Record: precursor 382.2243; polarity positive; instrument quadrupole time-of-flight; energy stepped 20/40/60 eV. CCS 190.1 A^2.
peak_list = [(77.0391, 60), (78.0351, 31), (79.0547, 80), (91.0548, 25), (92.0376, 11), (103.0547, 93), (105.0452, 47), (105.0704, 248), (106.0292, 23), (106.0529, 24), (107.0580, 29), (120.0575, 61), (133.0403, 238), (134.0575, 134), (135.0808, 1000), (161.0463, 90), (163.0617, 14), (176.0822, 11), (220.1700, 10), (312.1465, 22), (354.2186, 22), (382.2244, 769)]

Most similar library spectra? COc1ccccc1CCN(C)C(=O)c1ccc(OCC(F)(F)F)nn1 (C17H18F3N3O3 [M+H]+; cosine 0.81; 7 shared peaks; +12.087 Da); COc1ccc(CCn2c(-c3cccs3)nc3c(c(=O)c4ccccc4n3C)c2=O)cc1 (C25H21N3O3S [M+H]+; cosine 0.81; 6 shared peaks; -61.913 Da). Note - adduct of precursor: [M+H]+. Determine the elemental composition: C21H27N5O2. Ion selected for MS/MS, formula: C21H28N5O2+. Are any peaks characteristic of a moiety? 91.0548 = benzyl/tropylium; 77.0391 = phenyl. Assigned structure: COc1ccc(CCN(CC(C)(C)C)C(=O)c2cnc3c(c2)nnn3C)cc1. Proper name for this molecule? N-(2,2-dimethylpropyl)-N-[2-(4-methoxyphenyl)ethyl]-3-methyl-3H-[1,2,3]triazolo[4,5-b]pyridine-6-carboxamide.
